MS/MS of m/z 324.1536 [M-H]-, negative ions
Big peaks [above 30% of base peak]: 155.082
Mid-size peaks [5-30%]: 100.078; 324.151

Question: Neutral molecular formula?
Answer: C16H21F2N3O2
Question: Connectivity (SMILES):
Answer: CCCNC(=O)CCNC(=O)N1CCc2c(F)ccc(F)c2C1
Question: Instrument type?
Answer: Bruker timsTOF Pro 2
Question: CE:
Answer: 20 eV
Question: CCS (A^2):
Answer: 176.0
